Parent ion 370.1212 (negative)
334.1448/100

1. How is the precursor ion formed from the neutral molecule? [M+Cl]-
2. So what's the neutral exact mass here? 335.1521
3. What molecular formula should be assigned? C21H21NO3
4. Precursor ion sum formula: C21H21ClNO3-
5. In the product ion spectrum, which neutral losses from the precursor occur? ClH (hydrogen chloride) to 334.1448
6. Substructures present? amide; phenol; benzene ring; furan
7. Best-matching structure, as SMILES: Cc1ccc(O)c(C(CC(=O)NCc2ccco2)c2ccccc2)c1
8. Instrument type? Orbitrap ID-X
9. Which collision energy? NCE 15
